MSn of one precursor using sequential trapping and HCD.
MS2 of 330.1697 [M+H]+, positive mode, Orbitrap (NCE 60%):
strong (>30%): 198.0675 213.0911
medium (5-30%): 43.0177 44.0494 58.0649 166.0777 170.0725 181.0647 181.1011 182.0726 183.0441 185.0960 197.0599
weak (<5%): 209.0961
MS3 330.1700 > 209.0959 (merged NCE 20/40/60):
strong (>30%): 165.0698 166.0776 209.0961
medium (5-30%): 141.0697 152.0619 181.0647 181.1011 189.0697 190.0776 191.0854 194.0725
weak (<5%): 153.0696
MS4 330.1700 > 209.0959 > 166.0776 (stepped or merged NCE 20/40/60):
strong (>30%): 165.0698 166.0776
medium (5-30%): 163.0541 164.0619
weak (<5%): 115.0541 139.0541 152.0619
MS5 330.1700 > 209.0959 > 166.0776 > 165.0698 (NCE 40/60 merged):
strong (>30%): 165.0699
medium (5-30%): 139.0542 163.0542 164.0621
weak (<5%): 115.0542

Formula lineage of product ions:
C19H24NO4+ -(C4H11NO3)-> C15H13O+ -(C2H3O)-> C13H10+ -(H)-> C13H9+
Give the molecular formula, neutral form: C19H23NO4. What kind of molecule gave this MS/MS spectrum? Alkaloids and derivatives > Amaryllidaceae alkaloids. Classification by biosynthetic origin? Alkaloids > Tyrosine alkaloids > Amarylidaceae alkaloids. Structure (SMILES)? c1cc(OC)c2c3c1CN(C)CCC31C=CC(OC(C)=O)CC1O2. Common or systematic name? O-Acetylgalanthamine. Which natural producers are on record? Narcissus pseudonarcissus.
